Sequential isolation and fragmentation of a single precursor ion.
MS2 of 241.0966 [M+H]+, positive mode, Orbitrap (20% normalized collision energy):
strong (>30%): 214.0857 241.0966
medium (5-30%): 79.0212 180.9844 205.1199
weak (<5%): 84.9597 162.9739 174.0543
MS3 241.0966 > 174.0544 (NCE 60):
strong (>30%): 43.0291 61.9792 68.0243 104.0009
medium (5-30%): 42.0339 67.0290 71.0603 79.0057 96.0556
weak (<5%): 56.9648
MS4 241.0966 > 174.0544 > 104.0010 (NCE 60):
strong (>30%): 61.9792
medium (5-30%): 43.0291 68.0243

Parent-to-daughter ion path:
C9H14ClN6+ -(C4H5N)-> C5H9ClN5+
- Which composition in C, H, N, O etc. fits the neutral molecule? C9H13ClN6
- Predicted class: Organoheterocyclic compounds > Triazines > Aminotriazines
- Give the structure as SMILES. n1c(NCC)nc(Cl)nc1NC(C)(C)C#N
- Compound: Cyanazine
